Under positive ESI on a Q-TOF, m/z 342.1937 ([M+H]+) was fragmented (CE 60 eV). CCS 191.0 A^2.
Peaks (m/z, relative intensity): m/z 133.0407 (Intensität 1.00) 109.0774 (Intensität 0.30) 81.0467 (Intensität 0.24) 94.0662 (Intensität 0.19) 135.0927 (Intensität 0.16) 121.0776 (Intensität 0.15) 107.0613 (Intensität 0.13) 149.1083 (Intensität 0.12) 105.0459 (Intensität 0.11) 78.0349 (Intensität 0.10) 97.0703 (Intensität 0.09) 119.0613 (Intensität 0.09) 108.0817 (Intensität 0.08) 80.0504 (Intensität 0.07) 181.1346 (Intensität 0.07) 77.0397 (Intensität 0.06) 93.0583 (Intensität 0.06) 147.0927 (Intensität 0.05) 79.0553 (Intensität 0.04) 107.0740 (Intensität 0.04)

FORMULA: C18H23N5O2
GROUPS: amide, nitrile, pyrazole
SMILES: c1nn(CC)cc1C1OCCCC1CNC(=O)c1ccc(C#N)n1C
